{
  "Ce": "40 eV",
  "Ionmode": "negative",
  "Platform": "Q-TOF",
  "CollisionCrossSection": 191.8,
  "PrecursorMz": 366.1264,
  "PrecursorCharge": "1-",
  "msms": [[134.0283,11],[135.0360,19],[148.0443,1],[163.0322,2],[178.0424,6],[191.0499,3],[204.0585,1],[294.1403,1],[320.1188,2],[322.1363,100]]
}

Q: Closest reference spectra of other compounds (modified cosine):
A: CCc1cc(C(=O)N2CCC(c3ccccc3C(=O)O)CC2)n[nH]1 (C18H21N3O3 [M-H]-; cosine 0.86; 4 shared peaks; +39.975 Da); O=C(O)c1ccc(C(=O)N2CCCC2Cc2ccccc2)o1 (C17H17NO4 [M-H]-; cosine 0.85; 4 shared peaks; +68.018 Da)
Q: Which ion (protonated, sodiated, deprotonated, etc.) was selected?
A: [M-H]-
Q: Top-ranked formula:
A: C20H18FN3O3
Q: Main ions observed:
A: 322.1363 C19H17FN3O-; 178.0424 C8H5FN3O-; 135.0360 C7H4FN2-; 134.0283 C7H3FN2-
Q: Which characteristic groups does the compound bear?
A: carboxylic acid, amide, benzene ring, piperidine, imidazole, aryl fluoride
Q: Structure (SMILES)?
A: N1(C(=O)c2cc(F)cc3[nH]cnc23)CCC(C(=O)O)(c2ccccc2)CC1
